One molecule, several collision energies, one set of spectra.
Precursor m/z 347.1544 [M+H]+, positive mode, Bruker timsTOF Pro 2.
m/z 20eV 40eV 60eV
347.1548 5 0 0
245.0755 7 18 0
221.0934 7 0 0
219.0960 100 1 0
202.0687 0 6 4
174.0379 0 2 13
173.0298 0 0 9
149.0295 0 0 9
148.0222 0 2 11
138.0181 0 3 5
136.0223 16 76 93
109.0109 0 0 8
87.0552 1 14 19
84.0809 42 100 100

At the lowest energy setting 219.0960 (C12H15N2S+) is the base peak; at the highest, 84.0809 (C5H10N+) is.
Question: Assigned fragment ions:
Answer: 245.0755 C13H13N2OS+; 219.0960 C12H15N2S+; 174.0379 C10H8NS+; 148.0222 C8H6NS+; 136.0223 C7H6NS+; 87.0552 C3H7N2O+; 84.0809 C5H10N+
Question: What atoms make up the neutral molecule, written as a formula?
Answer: C17H22N4O2S
Question: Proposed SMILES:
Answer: CC(=O)NCCNC(=O)N1CCCCC1c1nc2ccccc2s1
